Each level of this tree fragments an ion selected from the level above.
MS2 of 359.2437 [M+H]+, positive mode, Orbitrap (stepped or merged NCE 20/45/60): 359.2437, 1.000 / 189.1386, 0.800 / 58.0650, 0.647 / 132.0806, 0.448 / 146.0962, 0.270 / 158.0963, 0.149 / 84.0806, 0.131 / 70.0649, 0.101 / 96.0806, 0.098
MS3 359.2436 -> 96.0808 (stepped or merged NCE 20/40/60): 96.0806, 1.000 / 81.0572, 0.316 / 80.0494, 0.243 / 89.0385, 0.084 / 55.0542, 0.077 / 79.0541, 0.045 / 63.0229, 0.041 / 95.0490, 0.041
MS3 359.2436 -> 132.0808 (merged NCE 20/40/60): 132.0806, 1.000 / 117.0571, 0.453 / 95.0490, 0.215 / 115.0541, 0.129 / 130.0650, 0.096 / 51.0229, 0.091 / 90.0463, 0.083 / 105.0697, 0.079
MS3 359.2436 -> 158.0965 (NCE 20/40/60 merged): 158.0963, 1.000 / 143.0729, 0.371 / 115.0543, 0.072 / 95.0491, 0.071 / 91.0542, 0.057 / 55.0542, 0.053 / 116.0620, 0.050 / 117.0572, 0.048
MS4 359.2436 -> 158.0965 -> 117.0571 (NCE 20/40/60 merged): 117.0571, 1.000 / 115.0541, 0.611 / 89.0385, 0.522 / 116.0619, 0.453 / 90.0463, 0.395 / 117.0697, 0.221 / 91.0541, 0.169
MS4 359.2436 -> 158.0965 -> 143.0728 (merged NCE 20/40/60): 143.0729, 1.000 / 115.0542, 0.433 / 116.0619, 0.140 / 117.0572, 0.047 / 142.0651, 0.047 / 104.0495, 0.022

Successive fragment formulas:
C20H31N4O2+ -(C14H21N3O2)-> C6H10N+
C20H31N4O2+ -(C11H21N3O2)-> C9H10N+
C20H31N4O2+ -(C9H19N3O2)-> C11H12N+ -(C3H5)-> C8H7N+
C20H31N4O2+ -(C9H19N3O2)-> C11H12N+ -(CH3)-> C10H9N+
FORMULA: C20H30N4O2
SMILES: CC(=O)NC1CCCN(C(=O)CN2CCCN(c3ccccc3)CC2)C1
